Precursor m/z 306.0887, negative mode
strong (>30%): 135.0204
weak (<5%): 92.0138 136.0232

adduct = [M-H]-
candidate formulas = C9H15ClFN7O2 (0.0 ppm), C17H13N3O3 (+0.9 ppm), C9H17N5O5S (+3.1 ppm), C9H17F4N3O2S (-5.8 ppm); 47 CHNOPSFCl formulas within 10 ppm
formula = C17H13N3O3
fragments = 135.0204 C6H3N2O2-
smiles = Cc1ccc(-c2cnc(Cn3c(=O)oc4cccnc43)o2)cc1
name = 3-{[5-(4-methylphenyl)-1,3-oxazol-2-yl]methyl}-2H,3H-[1,3]oxazolo[4,5-b]pyridin-2-one
instrument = Bruker timsTOF Pro 2
collision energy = 60 eV
ccs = 180.9
